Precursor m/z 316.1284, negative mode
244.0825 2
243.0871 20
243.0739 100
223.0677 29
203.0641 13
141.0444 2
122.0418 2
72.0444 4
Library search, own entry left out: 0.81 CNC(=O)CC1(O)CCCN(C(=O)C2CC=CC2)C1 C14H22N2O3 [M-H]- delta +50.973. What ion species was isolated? [M-H]-. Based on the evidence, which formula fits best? C14H18F3N3O2. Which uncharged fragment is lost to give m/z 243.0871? C2H5N2O. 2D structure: CNC(=O)CC1(O)CCCN(c2ccc(C(F)(F)F)cn2)C1. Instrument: Bruker timsTOF Pro 2. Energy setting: 20/40 eV combined. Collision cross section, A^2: 169.7.
